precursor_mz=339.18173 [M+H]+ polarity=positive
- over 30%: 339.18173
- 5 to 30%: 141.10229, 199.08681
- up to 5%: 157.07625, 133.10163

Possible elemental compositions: C10H24FN8O2P (+0.2 ppm), C19H22N4O2 (+0.5 ppm), C16H31FO2S2 (-1.5 ppm), C12H22N10S (-1.5 ppm), C16H23FN4O3 (-2.9 ppm); 20 CHNOPSFCl formulas within 5 ppm
From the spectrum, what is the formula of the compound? C19H22N4O2
Which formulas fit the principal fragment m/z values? 199.08681 C12H11N2O+, 157.07625 C10H9N2+, 141.10229 C7H13N2O+
What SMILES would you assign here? O=C1CC2(CCN(C(=O)CCc3cnn(-c4ccccc4)c3)C2)CN1
Instrument: Orbitrap ID-X
Which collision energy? NCE 20%
